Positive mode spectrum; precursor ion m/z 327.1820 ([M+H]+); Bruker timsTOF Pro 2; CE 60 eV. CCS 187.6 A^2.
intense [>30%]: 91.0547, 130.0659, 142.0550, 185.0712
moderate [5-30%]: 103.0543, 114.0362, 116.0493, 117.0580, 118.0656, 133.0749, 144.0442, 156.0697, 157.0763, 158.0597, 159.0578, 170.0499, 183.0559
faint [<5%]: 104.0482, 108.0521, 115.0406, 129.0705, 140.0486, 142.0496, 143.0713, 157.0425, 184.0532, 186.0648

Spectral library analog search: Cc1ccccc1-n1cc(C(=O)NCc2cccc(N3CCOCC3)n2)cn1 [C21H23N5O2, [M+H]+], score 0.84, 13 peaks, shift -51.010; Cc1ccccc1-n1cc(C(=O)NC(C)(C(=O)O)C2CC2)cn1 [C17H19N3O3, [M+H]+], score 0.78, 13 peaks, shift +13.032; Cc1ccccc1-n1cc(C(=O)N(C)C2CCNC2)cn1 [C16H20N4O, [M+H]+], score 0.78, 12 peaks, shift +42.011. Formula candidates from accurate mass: C18H22N4O2 (+1.4 ppm), C17H26O6 (+5.5 ppm), C15H26N4O2S (-9.0 ppm), C13H20F2N8 (-9.7 ppm); 34 CHNOPSFCl formulas within 10 ppm. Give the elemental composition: C18H22N4O2. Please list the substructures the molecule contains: amide; lactam; benzene ring; pyrazole. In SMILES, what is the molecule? Cc1ccccc1-n1cc(C(=O)NC2CCC(=O)NC2(C)C)cn1.
